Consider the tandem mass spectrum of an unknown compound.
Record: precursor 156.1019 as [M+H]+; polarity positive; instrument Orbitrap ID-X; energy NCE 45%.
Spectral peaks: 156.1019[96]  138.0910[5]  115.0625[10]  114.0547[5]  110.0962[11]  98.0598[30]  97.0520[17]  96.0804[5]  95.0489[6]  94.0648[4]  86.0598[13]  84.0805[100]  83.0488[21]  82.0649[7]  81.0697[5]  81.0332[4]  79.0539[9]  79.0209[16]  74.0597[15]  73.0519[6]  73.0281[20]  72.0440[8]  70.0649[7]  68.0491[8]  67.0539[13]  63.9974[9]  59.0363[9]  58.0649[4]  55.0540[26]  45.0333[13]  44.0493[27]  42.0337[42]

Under [M+H]+, neutral M equals 156.1019 - 1.0073 = 155.0946 Da.
Only C8H13NO2 is consistent with the accurate mass at 5 ppm (0.0 ppm, RDBE 3).
Sub-formulas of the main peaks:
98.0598 C5H8NO+, loss of C3H6O
97.0520 C5H7NO+, loss of C3H7O
86.0598 C4H8NO+, loss of C4H6O
84.0805 C5H10N+, loss of C3H4O2; tetrahydropyridinium (piperidine type)
83.0488 C5H7O+, loss of C3H7NO
67.0539 C5H7+, loss of C3H7NO2
55.0540 C4H7+, loss of C4H7NO2
44.0493 C2H6N+, loss of C6H8O2
42.0337 C2H4N+, loss of C6H10O2
What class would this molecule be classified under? Oxazinanes / Morpholines
What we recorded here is Scopine, with formula C8H13NO2 and SMILES N1(C)C2CC(O)CC1C1OC12.
